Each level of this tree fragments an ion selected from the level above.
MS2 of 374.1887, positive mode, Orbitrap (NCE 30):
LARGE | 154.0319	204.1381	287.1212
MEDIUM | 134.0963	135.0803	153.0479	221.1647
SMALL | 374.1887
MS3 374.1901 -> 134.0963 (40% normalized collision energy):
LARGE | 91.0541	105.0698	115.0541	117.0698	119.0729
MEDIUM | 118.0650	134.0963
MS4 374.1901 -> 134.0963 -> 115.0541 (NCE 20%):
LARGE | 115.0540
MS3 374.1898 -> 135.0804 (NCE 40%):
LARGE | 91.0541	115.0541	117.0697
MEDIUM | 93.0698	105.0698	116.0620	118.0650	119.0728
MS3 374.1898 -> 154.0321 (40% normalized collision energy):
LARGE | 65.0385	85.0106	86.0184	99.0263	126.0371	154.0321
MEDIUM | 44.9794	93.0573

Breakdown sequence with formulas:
C20H28N3O2S+ -(C11H16N2O2S)-> C9H12N+ -(H5N)-> C9H7+
C20H28N3O2S+ -(C13H20N2O)-> C7H8NOS+
Precursor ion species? [M+H]+
Molecular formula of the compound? C20H27N3O2S
SMILES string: C(C(NC(=O)Cc1nc(CC)cs1)c1ccc(C)cc1)N1CCOCC1
